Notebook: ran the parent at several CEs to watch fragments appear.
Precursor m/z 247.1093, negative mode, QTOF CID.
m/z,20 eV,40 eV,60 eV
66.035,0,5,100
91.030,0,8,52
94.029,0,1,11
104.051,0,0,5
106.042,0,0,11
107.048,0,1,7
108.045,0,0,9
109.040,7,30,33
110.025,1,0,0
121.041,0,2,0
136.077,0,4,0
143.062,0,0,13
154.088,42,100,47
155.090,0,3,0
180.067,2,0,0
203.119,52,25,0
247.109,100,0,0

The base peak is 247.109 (C13H15N2O3-) when the collision energy is low and 66.035 (C4H4N-) when it is high.
Which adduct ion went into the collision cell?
[M-H]-
Fragment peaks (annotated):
203.119 C12H15N2O-, 154.088 C8H12NO2-, 143.062 C9H7N2-, 109.040 C5H5N2O-, 106.042 C7H6O-, 94.029 C5H4NO-, 91.030 C5H3N2-, 66.035 C4H4N-
Formula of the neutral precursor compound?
C13H16N2O3
What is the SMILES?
O=C(O)C1CC12CCN(C(=O)c1ccc[nH]1)CC2
